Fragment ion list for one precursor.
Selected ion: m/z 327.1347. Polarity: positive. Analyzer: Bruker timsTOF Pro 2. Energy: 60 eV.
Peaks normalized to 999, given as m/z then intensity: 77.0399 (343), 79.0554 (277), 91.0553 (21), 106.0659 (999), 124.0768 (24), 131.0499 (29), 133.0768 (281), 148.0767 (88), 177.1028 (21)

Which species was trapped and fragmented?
[M+H]+
State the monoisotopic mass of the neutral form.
326.1267
What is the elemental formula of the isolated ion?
C18H19N2O4+
Assign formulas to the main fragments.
148.0767 C9H10NO+, 133.0768 C8H9N2+, 106.0659 C7H8N+, 79.0554 C6H7+, 77.0399 C6H5+
Assign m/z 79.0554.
C6H7+
Precursor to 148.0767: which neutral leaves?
C9H9NO3
Which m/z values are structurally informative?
91.0553 = benzyl/tropylium, 77.0399 = phenyl
Formula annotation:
C18H18N2O4
rdbe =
11
Key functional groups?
carboxylic acid; amide; benzene ring; pyridine
Elucidated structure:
c12ccccc1C(C(=O)O)N(C(=O)c1cc(C)c(C)cn1)CCO2
